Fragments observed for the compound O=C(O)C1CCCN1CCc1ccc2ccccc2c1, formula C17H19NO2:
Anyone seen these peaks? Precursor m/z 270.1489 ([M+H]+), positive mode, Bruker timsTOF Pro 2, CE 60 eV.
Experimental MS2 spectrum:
70.0664 4 C4H8N+; 77.0401 14 C6H5+; 100.0764 6 C5H10NO+; 101.0392 3; 115.0552 60; 126.0472 5 C10H6+; 127.0551 95 C10H7+; 128.0624 82 C10H8+; 129.0704 55 C10H9+; 151.0551 5 C12H7+; 152.0626 43 C12H8+; 153.0705 100 C12H9+; 154.0780 53 C12H10+; 155.0859 39 C12H11+
